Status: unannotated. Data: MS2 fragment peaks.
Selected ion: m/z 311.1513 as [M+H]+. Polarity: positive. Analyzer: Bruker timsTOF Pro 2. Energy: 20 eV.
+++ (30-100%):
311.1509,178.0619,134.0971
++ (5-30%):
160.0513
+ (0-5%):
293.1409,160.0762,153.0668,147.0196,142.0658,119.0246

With [M+H]+ as the ion type, we get M = 311.1513 - 1.0073 = 310.1440.
Q: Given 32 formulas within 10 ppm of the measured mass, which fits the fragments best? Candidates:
C14H19FN4O3 -0.3 ppm, 100%
C15H23N2O3P -2.0 ppm, 100%
C17H18N4O2 +3.4 ppm, 100%
C14H22N4O2S -7.5 ppm, 100%
Equal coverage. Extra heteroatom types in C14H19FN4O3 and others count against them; C17H18N4O2 stands (+3.4 ppm, RDBE 11).
Peak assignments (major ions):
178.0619 C8H8N3O2+, loss of C9H11N
160.0762 C10H10NO+, loss of C7H9N3O
160.0513 C8H6N3O+, loss of C9H13NO
134.0971 C9H12N+, loss of C8H7N3O2
Pretty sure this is CNC(=O)c1cccc(NC(=O)N2CCc3ccccc3C2)n1 - formula checks out as C17H18N4O2.
